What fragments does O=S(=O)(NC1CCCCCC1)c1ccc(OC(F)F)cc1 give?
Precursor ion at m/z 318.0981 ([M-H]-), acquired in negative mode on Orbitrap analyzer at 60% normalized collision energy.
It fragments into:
(63.9619, 1000);(64.9698, 208);(93.0342, 61);(107.0373, 79);(118.0295, 85);(121.0294, 37);(138.0358, 312);(139.0197, 45);(143.0312, 38);(146.0609, 111);(158.0422, 90);(176.0748, 41);(203.1317, 97);(206.9933, 69);(222.0044, 192);(318.0995, 72)
